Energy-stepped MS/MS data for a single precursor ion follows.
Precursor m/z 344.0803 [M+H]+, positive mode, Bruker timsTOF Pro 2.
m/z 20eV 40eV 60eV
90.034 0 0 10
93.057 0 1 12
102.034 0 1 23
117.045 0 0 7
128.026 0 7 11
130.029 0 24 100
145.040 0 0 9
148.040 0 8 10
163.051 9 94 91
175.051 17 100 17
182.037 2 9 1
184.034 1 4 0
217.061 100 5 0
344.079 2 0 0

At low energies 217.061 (C11H9N2O3+) dominates the spectrum; 130.029 (C8H4NO+) does so at high energies.
1. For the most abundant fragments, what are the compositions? 217.061 C11H9N2O3+; 175.051 C9H7N2O2+; 163.051 C8H7N2O2+; 130.029 C8H4NO+; 128.026 C6H7ClN+; 102.034 C7H4N+; 93.057 C6H7N+
2. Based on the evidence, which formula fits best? C17H14ClN3O3
3. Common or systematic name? N-(3-chlorophenyl)-3-(1,4-dioxo-1,2,3,4-tetrahydrophthalazin-2-yl)propanamide
4. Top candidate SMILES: O=C(CCn1[nH]c(=O)c2ccccc2c1=O)Nc1cccc(Cl)c1
